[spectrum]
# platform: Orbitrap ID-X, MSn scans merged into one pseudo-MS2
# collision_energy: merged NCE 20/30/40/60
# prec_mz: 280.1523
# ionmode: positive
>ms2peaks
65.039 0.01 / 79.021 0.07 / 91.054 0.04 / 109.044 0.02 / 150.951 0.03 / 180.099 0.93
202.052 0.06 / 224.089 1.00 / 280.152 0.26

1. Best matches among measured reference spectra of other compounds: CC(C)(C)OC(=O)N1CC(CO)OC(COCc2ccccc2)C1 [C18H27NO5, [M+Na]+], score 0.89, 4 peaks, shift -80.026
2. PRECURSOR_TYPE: [M+Na]+
3. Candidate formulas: C13H23NO4 (+1.4 ppm), C14H19N5 (-3.8 ppm)
4. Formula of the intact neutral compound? C13H23NO4
5. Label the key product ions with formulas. 224.089 C9H15NNaO4+; 180.099 C8H15NNaO2+
6. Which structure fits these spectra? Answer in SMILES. CCOC(=O)C1CCCN(C(=O)OC(C)(C)C)C1
